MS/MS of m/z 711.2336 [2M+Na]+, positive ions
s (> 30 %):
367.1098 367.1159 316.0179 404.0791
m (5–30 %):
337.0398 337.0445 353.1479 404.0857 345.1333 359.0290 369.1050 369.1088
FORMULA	C15H24N2O3S2
PRECURSOR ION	C30H48N4NaO6S4+
RDBE	5
SMILES	CCC(CC)NC(=O)C1CCN(S(=O)(=O)c2cccs2)CC1
NAME	N-(pentan-3-yl)-1-(thiophene-2-sulfonyl)piperidine-4-carboxamide
INSTRUMENT	Bruker timsTOF Pro 2
COLLISION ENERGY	40 eV
CCS	258.1
